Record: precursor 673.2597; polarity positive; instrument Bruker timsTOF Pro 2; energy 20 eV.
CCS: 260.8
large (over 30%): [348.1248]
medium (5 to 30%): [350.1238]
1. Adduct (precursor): [2M+Na]+
2. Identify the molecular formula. C16H23NO4S
